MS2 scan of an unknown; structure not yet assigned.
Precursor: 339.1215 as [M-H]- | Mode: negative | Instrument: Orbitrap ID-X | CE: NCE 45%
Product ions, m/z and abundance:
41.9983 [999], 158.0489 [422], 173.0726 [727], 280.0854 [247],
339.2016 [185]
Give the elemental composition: C16H16N6O3
Write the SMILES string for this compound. c1ccc(OC)cc1-c1cc(C(=O)Nc2cnn(CC(N)=O)c2)[nH]n1
